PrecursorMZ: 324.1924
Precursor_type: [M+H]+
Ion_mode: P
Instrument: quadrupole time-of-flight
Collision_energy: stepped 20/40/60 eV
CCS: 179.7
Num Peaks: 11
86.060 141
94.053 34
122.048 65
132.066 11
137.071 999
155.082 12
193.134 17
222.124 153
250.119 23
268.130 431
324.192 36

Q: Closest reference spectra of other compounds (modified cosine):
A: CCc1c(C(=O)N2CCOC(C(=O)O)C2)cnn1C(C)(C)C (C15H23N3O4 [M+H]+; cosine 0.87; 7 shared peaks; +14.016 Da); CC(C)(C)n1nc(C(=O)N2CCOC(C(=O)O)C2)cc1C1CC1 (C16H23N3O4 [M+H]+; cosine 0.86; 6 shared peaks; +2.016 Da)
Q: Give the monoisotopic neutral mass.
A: 323.1845
Q: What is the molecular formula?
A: C16H25N3O4
Q: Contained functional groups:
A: carboxylic acid; amide; morpholine; pyrazole
Q: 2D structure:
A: CC(C)c1cc(C(=O)N2CCOCC2C(=O)O)nn1C(C)(C)C
Q: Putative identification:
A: 4-[1-tert-butyl-5-(propan-2-yl)-1H-pyrazole-3-carbonyl]morpholine-3-carboxylic acid
